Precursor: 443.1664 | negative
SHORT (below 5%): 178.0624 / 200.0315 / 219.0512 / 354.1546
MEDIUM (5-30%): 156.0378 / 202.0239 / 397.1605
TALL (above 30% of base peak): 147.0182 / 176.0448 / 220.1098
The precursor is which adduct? [M+HCOO]-
Neutral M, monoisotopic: 398.1678
Formula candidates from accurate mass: C17H21F3N6O2 (+1.0 ppm), C16H27N6O2PS (+7.1 ppm), C14H25F3N6O2S (-7.5 ppm); 116 CHNOPSFCl formulas within 10 ppm
Suggest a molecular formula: C17H21F3N6O2
Structure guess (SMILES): CC(C)n1cc(C2OCCC2NC(=O)NCc2cnc(C(F)(F)F)nc2)cn1
Instrument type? Bruker timsTOF Pro 2
Collision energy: 40 eV
CCS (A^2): 201.5
